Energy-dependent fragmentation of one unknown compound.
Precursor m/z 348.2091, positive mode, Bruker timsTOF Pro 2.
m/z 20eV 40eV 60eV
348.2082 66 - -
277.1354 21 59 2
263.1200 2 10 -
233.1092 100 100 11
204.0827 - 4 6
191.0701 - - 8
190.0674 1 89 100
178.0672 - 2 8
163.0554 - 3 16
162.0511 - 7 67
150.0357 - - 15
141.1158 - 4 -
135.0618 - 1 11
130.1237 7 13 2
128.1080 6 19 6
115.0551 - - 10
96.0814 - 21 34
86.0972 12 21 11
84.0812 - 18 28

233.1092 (C13H14FN2O+) dominates at low energy and 190.0674 (C11H9FNO+) at high energy.
adduct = [M+H]+
fragments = 277.1354 C15H18FN2O2+, 263.1200 C14H16FN2O2+, 233.1092 C13H14FN2O+, 190.0674 C11H9FNO+, 150.0357 C8H5FNO+, 130.1237 C7H16NO+, 128.1080 C7H14NO+, 96.0814 C6H10N+
formula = C19H26FN3O2
smiles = CN(CC(O)CN1CCC(c2noc3cc(F)ccc23)CC1)C1CC1
name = 1-[cyclopropyl(methyl)amino]-3-[4-(6-fluoro-1,2-benzoxazol-3-yl)piperidin-1-yl]propan-2-ol
